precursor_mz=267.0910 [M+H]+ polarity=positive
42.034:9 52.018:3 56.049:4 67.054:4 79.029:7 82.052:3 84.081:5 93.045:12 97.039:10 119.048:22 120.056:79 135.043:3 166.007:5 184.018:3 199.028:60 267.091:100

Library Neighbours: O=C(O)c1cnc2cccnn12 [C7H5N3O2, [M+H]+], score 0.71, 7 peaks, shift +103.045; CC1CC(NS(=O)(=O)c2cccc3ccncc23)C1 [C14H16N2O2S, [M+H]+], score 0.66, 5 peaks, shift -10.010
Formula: C11H14N4O2S
Fragments: 199.028 C6H7N4O2S+, 166.007 C6H4N3OS+, 120.056 C6H6N3+, 119.048 C6H5N3+, 42.034 C2H4N+
Smiles: CCC1CC1NS(=O)(=O)c1cnc2cccnn12
Instrument: Orbitrap ID-X, MSn scans merged into one pseudo-MS2
Collision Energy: stepped or merged NCE 20/30/40/60
